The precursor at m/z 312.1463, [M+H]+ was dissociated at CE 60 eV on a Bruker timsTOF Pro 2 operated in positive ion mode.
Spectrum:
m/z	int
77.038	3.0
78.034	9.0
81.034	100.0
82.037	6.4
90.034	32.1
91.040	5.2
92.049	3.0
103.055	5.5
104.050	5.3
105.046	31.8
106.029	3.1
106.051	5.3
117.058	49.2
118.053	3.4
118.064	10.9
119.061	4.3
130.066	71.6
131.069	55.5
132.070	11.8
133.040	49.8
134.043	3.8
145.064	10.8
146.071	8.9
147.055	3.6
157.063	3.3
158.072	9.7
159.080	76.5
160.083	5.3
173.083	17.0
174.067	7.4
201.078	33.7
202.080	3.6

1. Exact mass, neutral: 311.1382
2. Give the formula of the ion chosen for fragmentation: C16H18N5O2+
3. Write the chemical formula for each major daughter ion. 201.078 C10H9N4O+; 173.083 C9H9N4+; 158.072 C9H8N3+; 133.040 C7H5N2O+; 105.046 C6H5N2+; 90.034 C6H4N+; 81.034 C5H5O+; 78.034 C5H4N+
4. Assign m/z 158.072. C9H8N3+
5. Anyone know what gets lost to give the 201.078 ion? C6H9NO
6. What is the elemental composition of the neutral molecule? C16H17N5O2
7. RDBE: 11
8. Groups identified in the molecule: urea; pyridine; furan; pyrazole
9. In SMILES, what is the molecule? CN(Cc1ccco1)C(=O)NCc1ccnc(-n2cccn2)c1
10. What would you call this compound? 3-[(furan-2-yl)methyl]-3-methyl-1-{[2-(1H-pyrazol-1-yl)pyridin-4-yl]methyl}urea
